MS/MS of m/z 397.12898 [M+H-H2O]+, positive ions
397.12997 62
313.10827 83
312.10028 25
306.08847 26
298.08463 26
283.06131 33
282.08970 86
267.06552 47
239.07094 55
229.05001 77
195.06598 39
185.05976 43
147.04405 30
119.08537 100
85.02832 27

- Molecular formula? C22H22O8
- Major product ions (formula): 313.10827 C18H17O5+, 283.06131 C16H11O5+, 282.08970 C17H14O4+, 267.06552 C16H11O4+, 239.07094 C15H11O3+, 229.05001 C13H9O4+, 195.06598 C10H11O4+, 185.05976 C12H9O2+
- Can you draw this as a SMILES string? c1(OC)cc(C2c3cc4c(cc3C(O)C3COC(=O)C23)OCO4)cc(OC)c1OC
- Which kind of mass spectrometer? Orbitrap ID-X
- Which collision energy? merged NCE 20/30/60
